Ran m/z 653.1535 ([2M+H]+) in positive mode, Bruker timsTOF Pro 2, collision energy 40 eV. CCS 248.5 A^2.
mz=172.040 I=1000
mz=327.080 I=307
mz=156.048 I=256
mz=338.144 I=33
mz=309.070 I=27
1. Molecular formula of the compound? C17H14N2O3S
2. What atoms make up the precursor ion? C34H29N4O6S2+
3. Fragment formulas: 172.040 C10H6NO2+, 156.048 C7H10NOS+
4. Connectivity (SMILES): CS(=O)c1cccc(NC(=O)c2c[nH]c3ccccc3c2=O)c1
